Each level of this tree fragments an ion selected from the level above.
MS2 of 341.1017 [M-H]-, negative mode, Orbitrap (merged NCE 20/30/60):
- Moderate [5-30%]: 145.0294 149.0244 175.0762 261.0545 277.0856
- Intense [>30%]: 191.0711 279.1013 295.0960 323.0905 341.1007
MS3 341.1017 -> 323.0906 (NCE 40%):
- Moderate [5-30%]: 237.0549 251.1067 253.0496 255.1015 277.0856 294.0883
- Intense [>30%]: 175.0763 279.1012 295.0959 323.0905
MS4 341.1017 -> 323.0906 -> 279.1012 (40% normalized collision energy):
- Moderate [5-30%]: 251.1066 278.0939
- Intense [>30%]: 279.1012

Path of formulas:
C19H17O6- -(H2O)-> C19H15O5- -(CO2)-> C18H15O3-
formula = C19H18O6
class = Benzenoids / Tetralins
smiles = C1C2=C(C(=O)CC1C)C1C(=O)c3cccc(O)c3C(O)C1(O)C1OC21
main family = Streptomycetaceae
